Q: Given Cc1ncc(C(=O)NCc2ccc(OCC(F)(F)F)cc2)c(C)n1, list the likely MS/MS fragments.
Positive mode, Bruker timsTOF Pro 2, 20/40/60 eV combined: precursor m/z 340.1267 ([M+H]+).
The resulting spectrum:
340.127 100; 189.053 86; 135.056 14; 107.051 13; 94.030 9; 78.047 4; 137.072 4; 204.064 3
CCS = 176.0
